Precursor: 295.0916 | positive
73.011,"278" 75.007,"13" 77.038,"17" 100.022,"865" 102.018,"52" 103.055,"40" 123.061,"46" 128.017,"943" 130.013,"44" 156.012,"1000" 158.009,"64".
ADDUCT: [M+H]+
FORMULA: C14H15FN2O2S
GROUPS: amide, benzene ring, thiazole, aryl fluoride
SMILES: Cc1csc(=O)n1CC(=O)NCCc1ccc(F)cc1
INSTRUMENT: Bruker timsTOF Pro 2
COLLISION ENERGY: 20/40/60 eV combined
CCS: 160.3
